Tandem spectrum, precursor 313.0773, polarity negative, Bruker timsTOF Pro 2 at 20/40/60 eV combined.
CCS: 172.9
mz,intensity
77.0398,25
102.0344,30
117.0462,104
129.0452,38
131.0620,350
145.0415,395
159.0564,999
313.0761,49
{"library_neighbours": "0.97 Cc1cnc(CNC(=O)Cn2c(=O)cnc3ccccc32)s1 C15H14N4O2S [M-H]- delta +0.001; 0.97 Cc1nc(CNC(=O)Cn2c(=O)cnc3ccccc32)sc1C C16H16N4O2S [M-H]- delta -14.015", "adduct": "[M-H]-", "formula": "C15H14N4O2S", "rdbe": "11", "smiles": "Cc1csc(CNC(=O)Cn2c(=O)cnc3ccccc32)n1"}
